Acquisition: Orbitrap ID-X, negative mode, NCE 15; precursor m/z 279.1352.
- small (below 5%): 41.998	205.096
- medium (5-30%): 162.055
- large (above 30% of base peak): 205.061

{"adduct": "[M-H]-", "precursor_ion": "C14H19N2O4-", "formula": "C14H20N2O4", "groups": "carboxylic acid; aniline nitrogen; carbamate; benzene ring", "smiles": "Nc1cccc(CC(NC(=O)OC(C)(C)C)C(=O)O)c1"}
